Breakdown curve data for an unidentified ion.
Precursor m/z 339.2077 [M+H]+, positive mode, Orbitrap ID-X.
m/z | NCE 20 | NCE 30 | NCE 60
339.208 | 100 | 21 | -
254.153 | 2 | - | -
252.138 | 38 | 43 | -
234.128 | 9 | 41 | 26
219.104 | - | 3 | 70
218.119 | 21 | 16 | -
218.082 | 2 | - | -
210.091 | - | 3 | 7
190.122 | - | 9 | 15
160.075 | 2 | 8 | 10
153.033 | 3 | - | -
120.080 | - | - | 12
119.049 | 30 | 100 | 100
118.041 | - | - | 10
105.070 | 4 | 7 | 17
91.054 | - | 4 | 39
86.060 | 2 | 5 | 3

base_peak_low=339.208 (C21H27N2O2+); base_peak_high=119.049 (C8H7O+)
{"fragments": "252.138 C17H18NO+; 234.128 C17H16N+; 219.104 C16H13N+; 190.122 C12H16NO+; 160.075 C10H10NO+; 120.080 C8H10N+; 119.049 C8H7O+; 118.041 C8H6O+", "formula": "C21H26N2O2", "smiles": "CC(C)c1ccccc1NC(=O)c1ccc(CN2CCOCC2)cc1", "name": "N-(2-isopropylphenyl)-4-(4-morpholinylmethyl)benzamide"}
